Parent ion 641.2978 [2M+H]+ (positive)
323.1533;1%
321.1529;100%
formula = C16H18F2N4O
rdbe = 9
instrument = Bruker timsTOF Pro 2
collision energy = 20 eV
ccs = 236.3
